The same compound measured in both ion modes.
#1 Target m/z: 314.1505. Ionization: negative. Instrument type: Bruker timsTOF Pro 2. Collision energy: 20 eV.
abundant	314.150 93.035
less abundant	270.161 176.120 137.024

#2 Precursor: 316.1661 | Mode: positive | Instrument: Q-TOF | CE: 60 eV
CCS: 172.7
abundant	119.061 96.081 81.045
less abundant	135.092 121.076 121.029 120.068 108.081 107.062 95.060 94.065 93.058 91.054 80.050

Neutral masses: 315.1578 from 314.1505 as [M-H]-, 315.1588 from 316.1661 as [M+H]+.
Question: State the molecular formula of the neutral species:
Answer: C17H21N3O3
Question: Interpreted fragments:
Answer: from the [M-H]- precursor, 270.161 C16H20N3O-; 176.120 C10H14N3-; 137.024 C7H5O3-; 93.035 C6H5O-
Question: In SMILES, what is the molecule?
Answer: O=C(O)c1ccccc1OCCN1CCCC(c2ccn[nH]2)C1
